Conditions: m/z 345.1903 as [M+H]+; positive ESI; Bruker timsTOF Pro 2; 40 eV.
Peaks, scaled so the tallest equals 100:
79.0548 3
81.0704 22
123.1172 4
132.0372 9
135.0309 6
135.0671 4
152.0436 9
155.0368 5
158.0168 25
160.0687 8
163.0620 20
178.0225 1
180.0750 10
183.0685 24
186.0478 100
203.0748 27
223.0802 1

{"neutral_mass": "344.1824", "precursor_ion": "C16H24F3N4O+", "formula": "C16H23F3N4O", "groups": "urea; pyrazole; trifluoromethyl", "smiles": "CCn1ncc(NC(=O)NC2CCC3CCCC3C2)c1C(F)(F)F"}
